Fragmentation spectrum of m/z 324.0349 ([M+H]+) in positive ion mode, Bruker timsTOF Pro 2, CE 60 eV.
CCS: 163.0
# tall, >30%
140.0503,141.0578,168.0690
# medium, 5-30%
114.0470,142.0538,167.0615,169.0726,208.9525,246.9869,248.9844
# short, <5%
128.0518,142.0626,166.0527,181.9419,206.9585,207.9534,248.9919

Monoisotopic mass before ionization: 323.0269. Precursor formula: C13H15BrN3O2+. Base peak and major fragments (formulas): 246.9869 C11H8BrN2+; 206.9585 C8H4BrN2+; 168.0690 C11H8N2+; 167.0615 C11H7N2+; 166.0527 C11H6N2+; 142.0538 C9H6N2+. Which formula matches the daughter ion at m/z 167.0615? C11H7N2+. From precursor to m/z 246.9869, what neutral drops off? C2H7NO2. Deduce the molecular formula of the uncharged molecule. C13H14BrN3O2. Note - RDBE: 8. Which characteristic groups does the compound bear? amide; methoxy; aniline nitrogen; nitrile; benzene ring; pyrrolidine; aryl bromide. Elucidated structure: c1(Br)cc(C#N)ccc1N1CC(OC)CC1C(N)=O.
